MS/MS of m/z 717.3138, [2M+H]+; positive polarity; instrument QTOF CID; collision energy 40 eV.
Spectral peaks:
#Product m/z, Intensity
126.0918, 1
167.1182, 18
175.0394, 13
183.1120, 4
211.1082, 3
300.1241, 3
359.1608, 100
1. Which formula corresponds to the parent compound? C19H22N2O5
2. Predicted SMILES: C1N(C(=O)c2coc3ccc(OC)cc23)CC2COCCC12C(=O)NC
